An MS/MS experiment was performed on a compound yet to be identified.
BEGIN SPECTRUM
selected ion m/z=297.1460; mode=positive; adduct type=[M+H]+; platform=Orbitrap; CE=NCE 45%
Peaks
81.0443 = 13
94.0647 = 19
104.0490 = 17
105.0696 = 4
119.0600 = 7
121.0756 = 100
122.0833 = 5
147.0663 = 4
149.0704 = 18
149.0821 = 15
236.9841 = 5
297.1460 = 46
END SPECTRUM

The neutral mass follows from [M+H]+ as 297.1460 - 1.0073 = 296.1387 Da.
5 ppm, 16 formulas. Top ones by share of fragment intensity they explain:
C15H16N6O +0.6 ppm, 97%
C15H24N2S2 +2.1 ppm, 80%
C12H17FN6O2 -3.3 ppm, 97%
Candidate C15H16N6O preferred (+0.6 ppm, RDBE 11); candidates such as C12H17FN6O2 achieve the same coverage only with more heteroatom kinds.
Annotated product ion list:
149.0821 C7H9N4+, loss of C8H8N2O
149.0704 C8H9N2O+, loss of C7H8N4
121.0756 C7H9N2+, loss of C8H8N4O
119.0600 C7H7N2+, loss of C8H10N4O
104.0490 C7H6N+, loss of C8H11N5O
94.0647 C6H8N+, loss of C9H9N5O
81.0443 C4H5N2+, loss of C11H12N4O
Cleavage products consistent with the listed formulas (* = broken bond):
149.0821 *Nc1cnc2n[nH]c(C)c2c1
149.0704 *C(=O)C1CCn2cncc2C1
121.0756 *C1CCn2cncc2C1
119.0600 *C1CCn2cncc2C1
What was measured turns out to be Cc1[nH]nc2ncc(NC(=O)C3CCn4cncc4C3)cc12, i.e. C15H16N6O.
